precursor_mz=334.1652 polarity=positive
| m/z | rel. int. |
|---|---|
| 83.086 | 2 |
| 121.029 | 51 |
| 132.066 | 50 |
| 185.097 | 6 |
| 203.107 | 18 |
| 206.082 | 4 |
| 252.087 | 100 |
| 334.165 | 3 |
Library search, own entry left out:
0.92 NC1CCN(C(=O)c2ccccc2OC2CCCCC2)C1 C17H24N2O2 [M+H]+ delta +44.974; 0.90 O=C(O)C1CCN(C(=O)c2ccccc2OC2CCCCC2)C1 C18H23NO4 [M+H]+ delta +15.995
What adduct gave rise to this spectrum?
[M+H]+
Mass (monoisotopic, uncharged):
333.1576
What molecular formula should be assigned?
C18H23NO5
Record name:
4-[2-(cyclohexyloxy)benzoyl]morpholine-2-carboxylic acid
Structure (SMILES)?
O=C(O)C1CN(C(=O)c2ccccc2OC2CCCCC2)CCO1
Instrument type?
Bruker timsTOF Pro 2
CE:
20 eV
Collision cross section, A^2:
175.3
